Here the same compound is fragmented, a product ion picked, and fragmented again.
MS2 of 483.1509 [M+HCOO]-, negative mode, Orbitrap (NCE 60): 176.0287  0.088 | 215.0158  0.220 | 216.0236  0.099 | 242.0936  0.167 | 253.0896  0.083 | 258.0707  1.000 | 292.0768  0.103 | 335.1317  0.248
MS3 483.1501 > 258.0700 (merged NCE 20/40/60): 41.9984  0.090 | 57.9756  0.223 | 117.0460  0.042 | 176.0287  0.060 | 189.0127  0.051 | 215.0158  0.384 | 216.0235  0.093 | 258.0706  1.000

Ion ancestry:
C24H24FN4O4S- -(C11H12FNO3)-> C13H12N3OS-
Formula: C23H23FN4O2S
Smiles: CCC(SC1=Nc2ccccc2C2=NC(C(C)C)C(=O)N12)C(=O)Nc1ccc(F)cc1
